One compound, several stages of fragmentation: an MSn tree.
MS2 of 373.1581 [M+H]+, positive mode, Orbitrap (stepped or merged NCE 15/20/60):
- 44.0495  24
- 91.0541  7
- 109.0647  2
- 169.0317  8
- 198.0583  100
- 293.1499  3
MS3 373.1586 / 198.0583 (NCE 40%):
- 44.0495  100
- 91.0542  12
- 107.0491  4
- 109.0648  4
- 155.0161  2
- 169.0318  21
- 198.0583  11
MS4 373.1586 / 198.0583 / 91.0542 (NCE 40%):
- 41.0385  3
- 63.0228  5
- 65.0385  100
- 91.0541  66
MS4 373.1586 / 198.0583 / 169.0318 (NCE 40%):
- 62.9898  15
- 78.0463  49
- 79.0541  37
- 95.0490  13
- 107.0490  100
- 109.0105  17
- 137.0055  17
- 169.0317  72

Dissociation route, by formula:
C20H25N2O3S+, minus C11H13NO gives C9H12NO2S+, minus C2H5NO2S gives C7H7+
C20H25N2O3S+, minus C11H13NO gives C9H12NO2S+, minus CH3N gives C8H9O2S+
Question: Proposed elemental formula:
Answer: C20H24N2O3S
Question: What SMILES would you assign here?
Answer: c1ccccc1CCC(C)NC(=O)N1CCS(=O)(=O)c2ccccc2C1
Question: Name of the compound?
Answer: 1,1-dioxo-N-(4-phenylbutan-2-yl)-2,3,4,5-tetrahydro-1lambda6,4-benzothiazepine-4-carboxamide
